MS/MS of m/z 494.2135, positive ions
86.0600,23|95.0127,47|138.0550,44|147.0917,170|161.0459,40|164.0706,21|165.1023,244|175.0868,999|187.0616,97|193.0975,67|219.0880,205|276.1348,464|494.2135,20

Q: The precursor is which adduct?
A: [M+H]+
Q: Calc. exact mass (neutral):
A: 493.2074
Q: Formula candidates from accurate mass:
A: C25H34ClFN3O2P (+0.2 ppm), C24H27N7O5 (-2.3 ppm), C20H37ClN5O3PS (+3.8 ppm), C19H30F3N7O3S (-4.2 ppm), C27H37ClFNS2 (+4.5 ppm); 123 CHNOPSFCl formulas within 5 ppm
Q: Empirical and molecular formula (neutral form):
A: C24H27N7O5
Q: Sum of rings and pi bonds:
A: 15
Q: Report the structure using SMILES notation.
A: COCCNc1cc(NC(=O)N2CCCc3cc(CN4CCOCC4=O)c(C=O)nc32)ncc1C#N
Q: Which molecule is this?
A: FGFR4-IN-1
Q: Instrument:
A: Orbitrap ID-X
Q: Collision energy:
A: NCE 20/30/60 merged
